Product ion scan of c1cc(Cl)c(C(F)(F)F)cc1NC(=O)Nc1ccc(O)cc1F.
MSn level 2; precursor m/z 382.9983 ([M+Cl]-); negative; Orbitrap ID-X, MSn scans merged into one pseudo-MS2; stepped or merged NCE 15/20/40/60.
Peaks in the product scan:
big peaks: 152.015 327.015 347.021. mid-size peaks: 41.998 76.019 104.014 126.035 133.040 193.998 291.038 299.019.
